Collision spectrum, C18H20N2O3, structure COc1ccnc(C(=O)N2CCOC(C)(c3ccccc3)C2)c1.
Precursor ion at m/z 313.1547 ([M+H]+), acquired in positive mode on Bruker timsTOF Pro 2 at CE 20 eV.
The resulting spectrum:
m/z 313.155: 100; m/z 295.145: 18; m/z 242.118: 3; m/z 208.084: 13; m/z 186.091: 2; m/z 179.082: 51; m/z 160.112: 52; m/z 154.050: 14; m/z 143.086: 9; m/z 136.040: 3; m/z 108.045: 4
Ion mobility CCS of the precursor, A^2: 170.8
